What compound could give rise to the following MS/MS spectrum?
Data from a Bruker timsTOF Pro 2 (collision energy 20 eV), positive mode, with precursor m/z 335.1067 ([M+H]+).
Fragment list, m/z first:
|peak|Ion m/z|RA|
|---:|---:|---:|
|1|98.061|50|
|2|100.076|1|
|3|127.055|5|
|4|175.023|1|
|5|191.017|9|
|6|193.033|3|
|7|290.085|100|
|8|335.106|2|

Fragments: 290.085 C15H16NO3S+, 193.033 C10H9O2S+, 191.017 C10H7O2S+, 127.055 C10H7+, 98.061 C5H8NO+
Formula: C16H18N2O4S
Groups: amide; sulfonamide; benzene ring; morpholine
Name: (2R,3S)-2-methyl-4-(naphthalene-1-sulfonyl)morpholine-3-carboxamide
Smiles: CC1OCCN(S(=O)(=O)c2cccc3ccccc23)C1C(N)=O
